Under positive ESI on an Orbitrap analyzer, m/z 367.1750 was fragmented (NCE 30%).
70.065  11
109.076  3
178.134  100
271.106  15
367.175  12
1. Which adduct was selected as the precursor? [M+H]+
2. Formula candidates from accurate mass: C13H27FN6OS2 (+1.5 ppm), C18H21F3N4O (+2.7 ppm), C16H18N10O (+3.3 ppm), C18H29F3S2 (+3.9 ppm), C12H24ClFN8O2 (-4.8 ppm); 36 CHNOPSFCl formulas within 5 ppm
3. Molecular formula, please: C18H21F3N4O
4. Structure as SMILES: Cn1nccc1C1CCCN(CC(=O)Nc2cccc(C(F)(F)F)c2)C1
